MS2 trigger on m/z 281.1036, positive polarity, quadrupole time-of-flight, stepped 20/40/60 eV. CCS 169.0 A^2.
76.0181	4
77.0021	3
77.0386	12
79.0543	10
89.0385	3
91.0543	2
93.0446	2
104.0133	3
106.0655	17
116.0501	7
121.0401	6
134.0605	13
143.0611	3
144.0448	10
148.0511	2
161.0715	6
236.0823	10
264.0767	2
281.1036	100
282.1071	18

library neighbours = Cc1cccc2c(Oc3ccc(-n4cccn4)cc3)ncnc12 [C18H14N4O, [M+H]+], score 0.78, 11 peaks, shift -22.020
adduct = [M+H]+
neutral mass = 280.0960
formula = C15H12N4O2
fragments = 236.0823 C14H10N3O+, 161.0715 C9H9N2O+, 144.0448 C9H6NO+, 121.0401 C6H5N2O+, 77.0386 C6H5+, 76.0181 C5H2N+
neutral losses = CH3NO (formamide (or NH3 + CO)) to 236.0823
diagnostic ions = 77.0386 = phenyl
smiles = Cc1cccc2c(Oc3cncc(C(N)=O)c3)ncnc12
